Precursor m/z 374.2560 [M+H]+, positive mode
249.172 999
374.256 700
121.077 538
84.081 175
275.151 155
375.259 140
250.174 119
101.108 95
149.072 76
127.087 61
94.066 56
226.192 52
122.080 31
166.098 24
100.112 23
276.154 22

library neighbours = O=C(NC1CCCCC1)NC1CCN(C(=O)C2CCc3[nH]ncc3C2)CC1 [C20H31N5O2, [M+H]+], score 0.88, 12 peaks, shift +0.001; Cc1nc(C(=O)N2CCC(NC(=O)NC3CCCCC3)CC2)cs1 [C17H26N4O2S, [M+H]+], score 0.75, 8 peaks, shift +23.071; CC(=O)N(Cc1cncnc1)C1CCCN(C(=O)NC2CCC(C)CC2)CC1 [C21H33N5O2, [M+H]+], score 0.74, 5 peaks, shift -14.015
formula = C20H31N5O2
diagnostic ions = 84.081 = tetrahydropyridinium (piperidine type)
rdbe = 8
smiles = O=C(NC1CCCCC1)NC1CCN(C(=O)C2CCc3cn[nH]c3C2)CC1
name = 3-cyclohexyl-1-[1-(4,5,6,7-tetrahydro-1H-indazole-6-carbonyl)piperidin-4-yl]urea
instrument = Bruker timsTOF Pro 2
collision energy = 20/40/60 eV combined
ccs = 194.2
